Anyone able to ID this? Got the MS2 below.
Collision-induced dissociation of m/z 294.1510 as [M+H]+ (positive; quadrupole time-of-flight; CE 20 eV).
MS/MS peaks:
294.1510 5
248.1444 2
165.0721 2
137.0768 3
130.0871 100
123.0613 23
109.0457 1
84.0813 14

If [M+H]+ is correct, the neutral compound is 294.1510 - 1.0073 = 293.1437 Da.
Elemental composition C16H20FNO3 (+3.4 ppm, RDBE 7), picked from 18 formulas within 10 ppm.
Main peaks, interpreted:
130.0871 C6H12NO2+, loss of C10H9FO
123.0613 C8H8F+, loss of C8H13NO3
84.0813 C5H10N+, loss of C11H11FO3; tetrahydropyridinium (piperidine type)
Cleaved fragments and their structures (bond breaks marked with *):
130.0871 *N1CCCCC1C(=O)O
123.0613 *C(C)c1ccccc1F
84.0813 *C1CCCCN1*
It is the C16H20FNO3 compound drawn as CC(CC(=O)N1CCCCC1C(=O)O)c1ccccc1F.
